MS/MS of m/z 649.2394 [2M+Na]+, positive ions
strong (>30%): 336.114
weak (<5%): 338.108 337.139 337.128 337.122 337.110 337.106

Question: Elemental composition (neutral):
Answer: C17H19N3OS
Question: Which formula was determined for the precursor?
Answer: C34H38N6NaO2S2+
Question: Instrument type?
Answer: Bruker timsTOF Pro 2
Question: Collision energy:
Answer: 20 eV
Question: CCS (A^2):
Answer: 241.3
